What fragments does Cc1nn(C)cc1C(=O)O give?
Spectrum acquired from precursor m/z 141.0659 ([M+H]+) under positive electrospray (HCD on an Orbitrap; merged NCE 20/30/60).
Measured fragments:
strong (>30%): 56.049 97.076 [C5H9N2+] 141.065 [C6H9N2O2+]
medium (5-30%): 42.034 82.028 86.003
weak (<5%): 41.026 54.034 70.065 80.049 [C5H6N+] 84.044 95.024 [C4H3N2O+] 123.055 [C6H7N2O+]
